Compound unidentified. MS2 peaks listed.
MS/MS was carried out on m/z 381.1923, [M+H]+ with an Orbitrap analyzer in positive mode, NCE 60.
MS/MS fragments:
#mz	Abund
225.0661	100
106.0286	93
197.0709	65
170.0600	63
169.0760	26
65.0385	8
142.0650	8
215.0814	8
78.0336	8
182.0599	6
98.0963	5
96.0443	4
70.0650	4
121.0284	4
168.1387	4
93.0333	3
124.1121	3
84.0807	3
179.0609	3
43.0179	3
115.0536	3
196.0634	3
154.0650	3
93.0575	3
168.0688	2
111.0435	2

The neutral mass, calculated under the [M+H]+ assumption, is 381.1923 - 1.0073 = 380.1850 Da.
Even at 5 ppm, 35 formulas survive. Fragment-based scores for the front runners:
C21H24N4O3 +0.5 ppm, 99%
C14H24N10OS -1.3 ppm, 97%
C16H25ClN8O +2.7 ppm, 82%
Tie-break: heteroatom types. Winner C21H24N4O3 (+0.5 ppm, RDBE 12); runner-up C14H24N10OS needs more element kinds.
Fragments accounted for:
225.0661 C13H9N2O2+, loss of C8H16N2O
215.0814 C12H11N2O2+, loss of C9H14N2O
197.0709 C12H9N2O+, loss of C9H16N2O2
170.0600 C11H8NO+, loss of C10H17N3O2
169.0760 C11H9N2+, loss of C10H16N2O3
142.0650 C10H8N+, loss of C11H17N3O3
106.0286 C6H4NO+, loss of C15H21N3O2
78.0336 C5H4N+, loss of C16H21N3O3
65.0385 C5H5+, loss of C16H20N4O3
Which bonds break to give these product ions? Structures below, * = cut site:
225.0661 *C(=O)c1cccc(NC(=O)c2cccnc2)c1
197.0709 *c1cccc(NC(=O)c2cccnc2)c1
106.0286 *C(=O)c1cccnc1
78.0336 *c1cccnc1
The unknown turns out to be N-[3-(4-propanoyl-1,4-diazepane-1-carbonyl)phenyl]pyridine-3-carboxamide; its formula is C21H24N4O3 and its SMILES is O=C(Nc1cccc(C(=O)N2CCCN(C(=O)CC)CC2)c1)c1cccnc1.
